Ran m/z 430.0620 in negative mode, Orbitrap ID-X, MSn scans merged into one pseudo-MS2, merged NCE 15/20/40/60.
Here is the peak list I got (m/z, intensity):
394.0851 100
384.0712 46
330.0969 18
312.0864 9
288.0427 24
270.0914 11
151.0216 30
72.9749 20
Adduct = [M+Cl]-
Neutral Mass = 395.0940
Candidate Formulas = C13H19F6N3S2 (+0.4 ppm), C12H18F5N3O4S (-3.1 ppm), C20H17N3O4S (-3.5 ppm), C18H11F2N7O2 (-4.1 ppm), C11H20ClF2N3O8 (+4.8 ppm); 88 CHNOPSFCl formulas within 5 ppm
Formula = C20H17N3O4S
Class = Diazanaphthalenes / Benzodiazines
Smiles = Cn1c(COc2ccc(CC3SC(=O)NC3=O)cc2)nc2ccccc2c1=O
Name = Balaglitazone
